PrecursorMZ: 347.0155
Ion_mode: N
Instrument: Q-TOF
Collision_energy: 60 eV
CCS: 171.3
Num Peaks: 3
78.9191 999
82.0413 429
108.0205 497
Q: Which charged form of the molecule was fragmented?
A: [M-H]-
Q: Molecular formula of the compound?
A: C14H13BrN4O2
Q: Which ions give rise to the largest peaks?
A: 108.0205 C4H2N3O-, 82.0413 C3H4N3-, 78.9191 Br-
Q: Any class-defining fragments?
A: 78.9191 = bromide
Q: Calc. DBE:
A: 10
Q: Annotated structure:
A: O=C(Nc1cc[nH]n1)C1CCN(c2ccccc2Br)C1=O
